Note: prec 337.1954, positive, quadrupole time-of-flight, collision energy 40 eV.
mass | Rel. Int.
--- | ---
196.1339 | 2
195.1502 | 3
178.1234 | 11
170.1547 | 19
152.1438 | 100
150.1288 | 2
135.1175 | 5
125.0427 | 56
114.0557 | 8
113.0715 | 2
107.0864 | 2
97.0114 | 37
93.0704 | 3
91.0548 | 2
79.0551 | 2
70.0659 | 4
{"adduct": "[M+H]+", "formula": "C18H28N2O2S", "smiles": "C(=O)(NC(CC)c1cccs1)N1CCCC1C1CCCCC1O"}
